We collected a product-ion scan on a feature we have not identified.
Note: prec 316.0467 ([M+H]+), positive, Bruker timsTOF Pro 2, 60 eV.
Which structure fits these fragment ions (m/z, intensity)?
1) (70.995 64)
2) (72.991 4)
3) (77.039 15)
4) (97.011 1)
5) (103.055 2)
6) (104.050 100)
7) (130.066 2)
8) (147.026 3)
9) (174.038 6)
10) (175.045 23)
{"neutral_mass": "315.0388", "precursor_ion": "C16H14NO2S2+", "fragments": "175.045 C10H9NS+; 174.038 C10H8NS+; 77.039 C6H5+", "diagnostic_ions": "77.039 = phenyl", "formula": "C16H13NO2S2", "rdbe": "11", "groups": "benzene ring, thiazole", "smiles": "O=S(=O)(Cc1csc(-c2ccccc2)n1)c1ccccc1"}
